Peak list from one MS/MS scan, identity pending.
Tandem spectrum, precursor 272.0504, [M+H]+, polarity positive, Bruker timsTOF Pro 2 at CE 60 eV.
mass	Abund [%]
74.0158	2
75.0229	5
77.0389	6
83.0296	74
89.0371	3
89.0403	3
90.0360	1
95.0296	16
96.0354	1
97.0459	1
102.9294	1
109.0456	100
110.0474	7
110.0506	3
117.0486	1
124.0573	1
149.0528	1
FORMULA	C10H10FN3O3S
SMILES	N(c1noc(C)n1)S(=O)(=O)Cc1cccc(F)c1
